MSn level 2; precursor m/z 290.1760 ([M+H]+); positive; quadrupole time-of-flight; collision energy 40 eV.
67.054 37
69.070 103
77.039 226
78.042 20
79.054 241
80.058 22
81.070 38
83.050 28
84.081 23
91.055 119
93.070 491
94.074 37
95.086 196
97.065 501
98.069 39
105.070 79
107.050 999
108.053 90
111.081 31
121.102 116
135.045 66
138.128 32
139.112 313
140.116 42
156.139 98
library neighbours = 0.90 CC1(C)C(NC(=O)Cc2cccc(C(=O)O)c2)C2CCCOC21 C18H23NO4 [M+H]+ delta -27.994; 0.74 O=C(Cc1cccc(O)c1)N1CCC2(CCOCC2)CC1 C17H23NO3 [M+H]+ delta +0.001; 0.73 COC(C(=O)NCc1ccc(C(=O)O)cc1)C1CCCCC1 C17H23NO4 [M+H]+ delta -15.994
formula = C17H23NO3
fragments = 139.112 C9H15O+, 107.050 C7H7O+, 97.065 C6H9O+, 95.086 C7H11+, 93.070 C7H9+, 91.055 C7H7+, 79.054 C6H7+, 77.039 C6H5+
diagnostic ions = 91.055 = benzyl/tropylium, 77.039 = phenyl
smiles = CC1(C)C(NC(=O)Cc2ccccc2O)C2CCCOC21
